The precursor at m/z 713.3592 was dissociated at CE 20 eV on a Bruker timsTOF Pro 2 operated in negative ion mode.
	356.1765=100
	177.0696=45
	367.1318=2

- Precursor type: [2M-H]-
- Predicted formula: C15H27N5O3S
- Substructure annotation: sulfonamide; urea; pyrrolidine; pyrazole
- Output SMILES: CCCCn1ncc(NC(=O)N2CCC(S(=O)(=O)NCC)C2)c1C
